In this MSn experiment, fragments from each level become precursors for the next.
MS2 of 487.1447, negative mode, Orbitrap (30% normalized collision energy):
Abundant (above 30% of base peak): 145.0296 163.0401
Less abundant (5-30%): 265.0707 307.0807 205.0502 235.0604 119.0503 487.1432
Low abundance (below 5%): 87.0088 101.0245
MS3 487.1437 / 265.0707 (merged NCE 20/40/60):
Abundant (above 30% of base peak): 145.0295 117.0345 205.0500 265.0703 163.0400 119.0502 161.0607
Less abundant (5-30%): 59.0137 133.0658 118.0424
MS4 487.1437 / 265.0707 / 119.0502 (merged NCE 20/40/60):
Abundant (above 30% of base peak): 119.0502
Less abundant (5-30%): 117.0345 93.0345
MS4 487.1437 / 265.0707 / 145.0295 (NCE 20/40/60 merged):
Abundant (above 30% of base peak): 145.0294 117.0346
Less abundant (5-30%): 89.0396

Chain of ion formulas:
C21H27O13-, minus C8H14O7 gives C13H13O6-, minus C5H6O5 gives C8H7O-
C21H27O13-, minus C8H14O7 gives C13H13O6-, minus C4H8O4 gives C9H5O2-
Q: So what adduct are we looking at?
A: [M-H]-
Q: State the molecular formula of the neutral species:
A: C21H28O13
Q: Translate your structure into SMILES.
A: O=C(C=Cc1ccc(O)cc1)OCC1OC(OC2(CO)OC(CO)C(O)C2O)C(O)C(O)C1O
